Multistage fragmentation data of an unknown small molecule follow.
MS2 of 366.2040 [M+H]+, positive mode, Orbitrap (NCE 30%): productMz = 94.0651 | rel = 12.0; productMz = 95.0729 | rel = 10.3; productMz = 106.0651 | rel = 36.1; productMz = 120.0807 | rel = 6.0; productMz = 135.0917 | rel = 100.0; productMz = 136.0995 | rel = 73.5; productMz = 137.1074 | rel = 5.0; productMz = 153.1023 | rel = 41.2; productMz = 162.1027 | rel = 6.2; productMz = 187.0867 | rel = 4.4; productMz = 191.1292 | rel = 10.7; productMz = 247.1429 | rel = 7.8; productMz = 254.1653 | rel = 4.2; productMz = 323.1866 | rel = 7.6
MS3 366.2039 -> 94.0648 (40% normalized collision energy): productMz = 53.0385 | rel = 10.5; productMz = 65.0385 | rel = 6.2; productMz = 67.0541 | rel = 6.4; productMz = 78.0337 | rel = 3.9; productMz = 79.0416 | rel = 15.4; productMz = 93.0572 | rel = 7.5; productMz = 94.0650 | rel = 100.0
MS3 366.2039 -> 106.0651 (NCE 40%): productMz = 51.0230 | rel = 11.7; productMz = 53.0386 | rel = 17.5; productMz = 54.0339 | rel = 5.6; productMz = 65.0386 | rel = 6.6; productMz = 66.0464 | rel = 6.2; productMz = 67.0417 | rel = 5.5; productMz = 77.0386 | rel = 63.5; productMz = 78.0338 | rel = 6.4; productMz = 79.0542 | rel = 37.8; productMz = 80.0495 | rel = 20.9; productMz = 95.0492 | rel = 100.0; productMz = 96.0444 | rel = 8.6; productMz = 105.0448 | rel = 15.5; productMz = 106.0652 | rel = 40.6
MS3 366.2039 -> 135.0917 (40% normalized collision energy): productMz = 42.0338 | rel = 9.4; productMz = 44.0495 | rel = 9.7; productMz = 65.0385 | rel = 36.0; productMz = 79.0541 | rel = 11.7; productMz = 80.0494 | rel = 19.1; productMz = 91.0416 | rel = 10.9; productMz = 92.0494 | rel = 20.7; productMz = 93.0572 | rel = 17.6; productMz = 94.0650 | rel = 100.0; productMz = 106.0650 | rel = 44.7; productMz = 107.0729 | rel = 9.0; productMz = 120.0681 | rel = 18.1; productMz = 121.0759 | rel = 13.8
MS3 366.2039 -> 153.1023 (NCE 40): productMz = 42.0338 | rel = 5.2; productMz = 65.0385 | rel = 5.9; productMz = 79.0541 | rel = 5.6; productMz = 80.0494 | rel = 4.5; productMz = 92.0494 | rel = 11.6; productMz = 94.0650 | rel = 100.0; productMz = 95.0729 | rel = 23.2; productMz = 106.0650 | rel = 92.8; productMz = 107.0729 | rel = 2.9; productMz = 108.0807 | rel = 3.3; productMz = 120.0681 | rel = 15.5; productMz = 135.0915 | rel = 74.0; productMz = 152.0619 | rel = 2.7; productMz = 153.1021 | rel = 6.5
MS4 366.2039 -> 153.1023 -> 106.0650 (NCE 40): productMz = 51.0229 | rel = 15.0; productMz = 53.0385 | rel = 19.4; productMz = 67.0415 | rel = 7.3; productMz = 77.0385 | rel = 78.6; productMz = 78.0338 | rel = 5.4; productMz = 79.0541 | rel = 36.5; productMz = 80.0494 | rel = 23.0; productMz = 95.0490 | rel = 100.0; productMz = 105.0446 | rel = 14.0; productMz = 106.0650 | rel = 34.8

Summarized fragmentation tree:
C19H24N7O+ -(C13H16N6O)-> C6H8N+
C19H24N7O+ -(C12H16N6O)-> C7H8N+
C19H24N7O+ -(C11H13N5O)-> C8H11N2+
{"formula": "C19H23N7O", "smiles": "Cc1nnnn1C(Cc1ccccc1)C(=O)NCc1cccc(N(C)C)n1"}
